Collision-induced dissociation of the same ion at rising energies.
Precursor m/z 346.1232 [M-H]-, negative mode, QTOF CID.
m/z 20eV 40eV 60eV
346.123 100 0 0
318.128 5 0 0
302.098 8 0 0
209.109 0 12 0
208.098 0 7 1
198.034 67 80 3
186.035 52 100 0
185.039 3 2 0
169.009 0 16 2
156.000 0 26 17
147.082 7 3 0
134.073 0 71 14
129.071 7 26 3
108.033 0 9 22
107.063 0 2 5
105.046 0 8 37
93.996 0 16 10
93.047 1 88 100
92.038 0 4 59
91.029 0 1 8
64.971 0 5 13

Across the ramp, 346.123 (C17H20N3O3S-) is the base peak at the low end and 93.047 (C5H5N2-) at the high end.
Identify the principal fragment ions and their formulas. 209.109 C14H13N2-, 198.034 C7H8N3O2S-, 186.035 C6H8N3O2S-, 169.009 C6H5N2O2S-, 156.000 C5H4N2O2S-, 129.071 C10H9-, 105.046 C6H5N2-, 93.996 CH4NO2S-. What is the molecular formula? C17H21N3O3S. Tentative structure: CNS(=O)(=O)c1ccc(NCC2(c3ccccc3)CC(O)C2)nc1.
